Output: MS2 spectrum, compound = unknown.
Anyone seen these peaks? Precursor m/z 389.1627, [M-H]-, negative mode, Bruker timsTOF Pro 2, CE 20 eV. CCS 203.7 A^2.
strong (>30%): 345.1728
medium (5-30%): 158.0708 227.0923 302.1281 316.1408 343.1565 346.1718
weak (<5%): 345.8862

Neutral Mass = 390.1692
Neutral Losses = CO2 (carbon dioxide) to 345.1728, CH2O2 (formic acid (or H2O + CO)) to 343.1565
Formula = C22H22N4O3
Rdbe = 14
Groups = carboxylic acid; amide; benzene ring; piperidine
Smiles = c1(C2(C(=O)O)CCN(C(=O)c3ccc(-n4cncn4)cc3C)CC2)ccccc1
